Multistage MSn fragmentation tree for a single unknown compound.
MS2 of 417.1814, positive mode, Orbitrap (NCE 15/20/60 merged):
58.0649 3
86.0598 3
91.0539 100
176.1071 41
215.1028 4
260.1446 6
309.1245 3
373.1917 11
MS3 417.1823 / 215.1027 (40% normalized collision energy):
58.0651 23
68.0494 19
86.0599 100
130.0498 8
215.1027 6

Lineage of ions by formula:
C22H26FN2O5+, minus C13H11FO gives C9H15N2O4+
ADDUCT	[M+H]+
FORMULA	C22H25FN2O5
SMILES	CN(CCOc1ccccc1F)C(=O)C1CC(O)CN1C(=O)OCc1ccccc1
